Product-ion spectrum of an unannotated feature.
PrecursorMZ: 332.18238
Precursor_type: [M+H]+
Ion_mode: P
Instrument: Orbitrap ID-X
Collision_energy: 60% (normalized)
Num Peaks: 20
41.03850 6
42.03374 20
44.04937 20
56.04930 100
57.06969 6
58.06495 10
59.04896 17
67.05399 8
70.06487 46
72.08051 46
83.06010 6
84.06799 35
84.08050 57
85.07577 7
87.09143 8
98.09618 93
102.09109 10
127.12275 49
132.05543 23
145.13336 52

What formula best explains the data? C15H21N7O2
Compound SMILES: CC(O)CN1CCN(C(=O)Nc2ccc(-n3cnnn3)cc2)CC1
